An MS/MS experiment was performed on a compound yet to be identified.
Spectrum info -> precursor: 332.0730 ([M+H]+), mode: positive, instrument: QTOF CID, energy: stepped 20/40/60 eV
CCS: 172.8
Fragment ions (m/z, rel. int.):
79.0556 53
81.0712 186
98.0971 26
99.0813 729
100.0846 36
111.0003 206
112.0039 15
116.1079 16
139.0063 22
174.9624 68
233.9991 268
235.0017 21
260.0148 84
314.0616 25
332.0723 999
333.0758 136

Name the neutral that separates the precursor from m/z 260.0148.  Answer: C4H8O
Anyone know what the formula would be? C14H18ClNO4S
SMILES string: CC(NC(=O)CS(=O)(=O)c1ccc(Cl)cc1)C1CCCO1
